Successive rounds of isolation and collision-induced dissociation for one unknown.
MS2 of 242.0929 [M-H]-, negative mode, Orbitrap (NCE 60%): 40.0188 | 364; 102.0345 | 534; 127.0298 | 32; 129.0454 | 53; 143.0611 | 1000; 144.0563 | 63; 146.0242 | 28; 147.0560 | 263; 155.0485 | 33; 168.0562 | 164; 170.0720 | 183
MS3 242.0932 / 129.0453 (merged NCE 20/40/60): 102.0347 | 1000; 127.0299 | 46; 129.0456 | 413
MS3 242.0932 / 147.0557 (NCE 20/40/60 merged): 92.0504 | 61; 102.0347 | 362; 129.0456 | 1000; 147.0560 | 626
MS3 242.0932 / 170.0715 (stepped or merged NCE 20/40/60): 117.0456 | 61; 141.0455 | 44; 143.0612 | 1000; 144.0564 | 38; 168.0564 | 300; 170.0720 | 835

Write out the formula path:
C13H12N3O2-, minus C5H7NO2 gives C8H5N2-
C13H12N3O2-, minus C3H4O2 gives C10H8N3-
1. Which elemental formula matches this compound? C13H13N3O2
2. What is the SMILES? O=C(O)C1CCCN1c1ncnc2ccccc12
